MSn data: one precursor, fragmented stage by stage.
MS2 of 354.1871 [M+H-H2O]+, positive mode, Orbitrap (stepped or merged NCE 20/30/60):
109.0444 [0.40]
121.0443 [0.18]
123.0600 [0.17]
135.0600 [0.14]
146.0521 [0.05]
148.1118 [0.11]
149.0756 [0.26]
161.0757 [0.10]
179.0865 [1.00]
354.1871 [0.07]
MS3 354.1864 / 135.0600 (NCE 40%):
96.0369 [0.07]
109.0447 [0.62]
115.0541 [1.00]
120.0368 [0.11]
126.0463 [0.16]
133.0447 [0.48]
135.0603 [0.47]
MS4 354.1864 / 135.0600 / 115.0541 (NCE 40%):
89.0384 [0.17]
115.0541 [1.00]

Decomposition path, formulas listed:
C22H25FNO2+, minus C13H17NO2 gives C9H8F+, minus FH gives C9H7+
Question: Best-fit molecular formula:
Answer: C22H26FNO3
Question: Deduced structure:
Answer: Cc1cc(C)cc(C(O)CNC(=O)C2(c3ccc(F)cc3)CCOCC2)c1
Question: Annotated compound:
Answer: N-[2-(3,5-dimethylphenyl)-2-hydroxyethyl]-4-(4-fluorophenyl)oxane-4-carboxamide
